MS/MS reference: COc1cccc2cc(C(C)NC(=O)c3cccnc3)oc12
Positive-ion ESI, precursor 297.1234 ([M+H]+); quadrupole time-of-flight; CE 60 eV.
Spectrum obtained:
78.0338	511	C5H4N+
80.0494	999	C5H6N+
91.0544	175	C7H7+
96.0447	81
103.0543	70	C8H7+
104.0620	93	C8H8+
106.0291	62	C6H4NO+
115.0546	186	C9H7+
123.0557	349	C6H7N2O+
131.0497	138	C9H7O+
132.0569	189	C9H8O+
160.0522	137	C10H8O2+
Ion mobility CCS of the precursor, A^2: 173.7
